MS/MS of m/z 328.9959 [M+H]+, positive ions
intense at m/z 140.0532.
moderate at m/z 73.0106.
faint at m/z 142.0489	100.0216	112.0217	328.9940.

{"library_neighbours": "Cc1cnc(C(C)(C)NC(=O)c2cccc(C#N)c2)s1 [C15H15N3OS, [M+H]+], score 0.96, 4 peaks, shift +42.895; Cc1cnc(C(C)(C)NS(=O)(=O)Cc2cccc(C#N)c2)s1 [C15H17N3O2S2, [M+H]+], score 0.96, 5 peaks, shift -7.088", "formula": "C12H13BrN2O2S", "fragments": "140.0532 C7H10NS+; 100.0216 C4H6NS+", "smiles": "Cc1cnc(C(C)(C)NC(=O)c2ccc(Br)o2)s1", "instrument": "Bruker timsTOF Pro 2", "collision_energy": "20/40/60 eV combined", "ccs": "164.7"}
